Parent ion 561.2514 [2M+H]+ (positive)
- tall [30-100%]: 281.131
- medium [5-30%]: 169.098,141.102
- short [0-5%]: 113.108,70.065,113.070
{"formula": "C14H17FN2O3", "fragments": "141.102 C7H13N2O+, 113.108 C6H13N2+", "smiles": "Fc1ccccc1OCCN1CCN(CC)C(=O)C1=O", "name": "1-ethyl-4-[2-(2-fluorophenoxy)ethyl]piperazine-2,3-dione", "instrument": "Bruker timsTOF Pro 2", "collision_energy": "stepped 20/40/60 eV", "ccs": "225.8"}
